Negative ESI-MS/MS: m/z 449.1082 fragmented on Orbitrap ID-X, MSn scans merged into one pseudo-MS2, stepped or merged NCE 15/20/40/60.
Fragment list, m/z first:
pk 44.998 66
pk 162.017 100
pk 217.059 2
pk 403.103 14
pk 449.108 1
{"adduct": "[M+HCOO]-", "neutral_mass": "404.1096", "candidate_formulas": "C19H15F3N4O3 (+0.9 ppm), C22H23ClFO2P (-2.0 ppm), C9H22ClF4N6O3P (-3.9 ppm), C21H24O4S2 (-4.0 ppm); 102 CHNOPSFCl formulas within 5 ppm", "formula": "C19H15F3N4O3", "fragments": "403.103 C19H14F3N4O3-; 162.017 C6H3F3NO-", "neutral_losses": "CH2O2 (formic acid from the adduct) to 403.103", "rdbe": "13", "groups": "amide, benzene ring, pyridine, pyrimidine, trifluoromethyl", "smiles": "c1cccc2c(=O)n(CC(=O)N3CC(Oc4ccnc(C(F)(F)F)c4)C3)cnc12"}
